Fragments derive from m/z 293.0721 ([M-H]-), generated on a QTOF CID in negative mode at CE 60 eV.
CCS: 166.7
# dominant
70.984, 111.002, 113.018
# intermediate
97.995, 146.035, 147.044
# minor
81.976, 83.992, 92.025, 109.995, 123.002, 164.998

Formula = C12H14N4O3S
Smiles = CCCn1cc(C(=O)NCc2nc(C(=O)O)cs2)cn1
